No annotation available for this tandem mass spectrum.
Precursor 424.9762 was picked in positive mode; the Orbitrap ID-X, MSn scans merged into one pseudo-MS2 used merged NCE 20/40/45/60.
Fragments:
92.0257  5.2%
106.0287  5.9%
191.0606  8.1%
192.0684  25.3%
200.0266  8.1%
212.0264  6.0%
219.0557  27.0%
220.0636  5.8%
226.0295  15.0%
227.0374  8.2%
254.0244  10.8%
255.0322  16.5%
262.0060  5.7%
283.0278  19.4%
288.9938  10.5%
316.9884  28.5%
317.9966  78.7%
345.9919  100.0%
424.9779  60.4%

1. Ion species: [M+H-H2O]+
2. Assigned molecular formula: C17H12Cl2N2O6S
3. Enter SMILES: NC(=O)Nc1c(C(=O)c2ccc(Cl)cc2Cl)oc2cc(OS(C)(=O)=O)ccc12
4. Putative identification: Lirimilast
